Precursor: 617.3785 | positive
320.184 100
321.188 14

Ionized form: [2M+Na]+. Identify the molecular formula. C16H27NO4. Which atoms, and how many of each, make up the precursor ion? C32H54N2NaO8+. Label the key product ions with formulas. 320.184 C16H27NNaO4+. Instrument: Bruker timsTOF Pro 2. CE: 20/40/60 eV combined. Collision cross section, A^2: 237.3.
